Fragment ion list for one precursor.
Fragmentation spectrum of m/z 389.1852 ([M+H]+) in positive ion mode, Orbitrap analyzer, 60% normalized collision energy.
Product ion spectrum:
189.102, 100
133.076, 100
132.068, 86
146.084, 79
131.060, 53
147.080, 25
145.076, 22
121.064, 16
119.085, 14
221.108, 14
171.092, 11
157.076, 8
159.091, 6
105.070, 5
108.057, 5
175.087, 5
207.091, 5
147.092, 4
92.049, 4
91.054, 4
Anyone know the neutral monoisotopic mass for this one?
388.1787
Ion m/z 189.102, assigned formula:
C11H13N2O+
Elemental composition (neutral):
C24H24N2O3
Which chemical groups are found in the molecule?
alcohol, benzene ring, imidazole
Please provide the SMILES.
C(Oc1ccc(C)cc1)C(O)Cn1c(COc2ccccc2)nc2ccccc21
